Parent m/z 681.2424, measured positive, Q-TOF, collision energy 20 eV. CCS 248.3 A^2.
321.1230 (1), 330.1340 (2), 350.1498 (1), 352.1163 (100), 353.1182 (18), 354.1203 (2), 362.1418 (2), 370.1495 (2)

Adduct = [2M+Na]+
Neutral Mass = 329.1263
Formula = C18H19NO5
Fragments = 352.1163 C18H19NNaO5+
